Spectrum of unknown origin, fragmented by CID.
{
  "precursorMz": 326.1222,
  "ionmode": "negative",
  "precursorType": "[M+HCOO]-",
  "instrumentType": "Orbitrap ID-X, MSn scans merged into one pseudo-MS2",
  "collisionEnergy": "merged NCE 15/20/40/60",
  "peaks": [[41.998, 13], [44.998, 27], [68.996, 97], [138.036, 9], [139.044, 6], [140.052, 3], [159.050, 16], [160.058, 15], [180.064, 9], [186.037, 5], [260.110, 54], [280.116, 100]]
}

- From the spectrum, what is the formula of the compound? C12H18F3NO3
- Deduced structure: CC(C)(C)OC(=O)N1CCC(C(=O)C(F)(F)F)CC1
